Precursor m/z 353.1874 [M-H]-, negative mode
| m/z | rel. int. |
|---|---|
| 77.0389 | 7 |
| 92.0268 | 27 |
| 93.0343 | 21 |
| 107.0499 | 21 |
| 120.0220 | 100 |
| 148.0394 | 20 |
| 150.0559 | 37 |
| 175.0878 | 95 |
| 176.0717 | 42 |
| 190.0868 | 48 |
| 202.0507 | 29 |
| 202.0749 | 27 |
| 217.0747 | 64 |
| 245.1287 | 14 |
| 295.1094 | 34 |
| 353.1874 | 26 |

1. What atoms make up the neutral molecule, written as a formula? C21H26N2O3
2. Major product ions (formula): 190.0868 C11H12NO2-, 175.0878 C10H11N2O-, 120.0220 C7H4O2-
3. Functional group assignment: amide; methoxy; benzene ring
4. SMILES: COc1ccc(C(=O)NC(C(=O)NC(C)c2ccccc2)C(C)C)cc1
5. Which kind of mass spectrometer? Bruker timsTOF Pro 2
6. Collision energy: 40 eV
7. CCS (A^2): 194.5
